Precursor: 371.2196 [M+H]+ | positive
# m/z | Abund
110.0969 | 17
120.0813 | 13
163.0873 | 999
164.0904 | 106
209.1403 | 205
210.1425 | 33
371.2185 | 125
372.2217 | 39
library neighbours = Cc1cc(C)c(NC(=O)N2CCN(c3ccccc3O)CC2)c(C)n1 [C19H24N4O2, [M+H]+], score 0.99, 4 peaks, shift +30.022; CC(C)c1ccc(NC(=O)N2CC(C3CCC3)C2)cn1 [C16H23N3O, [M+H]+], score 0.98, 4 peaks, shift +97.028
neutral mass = 370.2117
candidate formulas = C19H26N6O2 (+1.6 ppm), C18H30N2O6 (+5.2 ppm), C19H31FN2O2S (+8.9 ppm); 51 CHNOPSFCl formulas within 10 ppm
formula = C19H26N6O2
precursor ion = C19H27N6O2+
smiles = Cc1ccc(CCNC(=O)N2CCC(C3CC3)C2c2n[nH]c(=O)n2C)nc1
instrument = Bruker timsTOF Pro 2
collision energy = 20 eV
ccs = 183.5
